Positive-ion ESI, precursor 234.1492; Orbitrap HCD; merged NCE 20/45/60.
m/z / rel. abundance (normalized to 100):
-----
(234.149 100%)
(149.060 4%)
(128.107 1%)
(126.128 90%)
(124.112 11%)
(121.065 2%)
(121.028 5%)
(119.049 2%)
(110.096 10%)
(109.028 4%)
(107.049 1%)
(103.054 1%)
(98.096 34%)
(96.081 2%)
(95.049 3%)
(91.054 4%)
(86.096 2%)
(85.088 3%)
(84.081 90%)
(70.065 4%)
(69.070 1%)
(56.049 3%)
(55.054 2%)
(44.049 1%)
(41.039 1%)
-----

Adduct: [M+H]+
Formula: C14H19NO2
Smiles: C1CCN(CC2COc3ccccc3O2)CC1
Name: Piperoxan
